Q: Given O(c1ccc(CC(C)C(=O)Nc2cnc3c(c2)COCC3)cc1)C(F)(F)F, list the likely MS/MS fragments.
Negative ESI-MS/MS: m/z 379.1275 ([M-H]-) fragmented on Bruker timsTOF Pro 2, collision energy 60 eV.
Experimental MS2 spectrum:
203.0828 16 C11H11N2O2-
173.0720 22 C10H9N2O-
158.0484 2 C9H6N2O-
149.0727 48
119.0614 100 C7H7N2-
92.0509 3 C6H6N-
84.9913 36 CF3O-
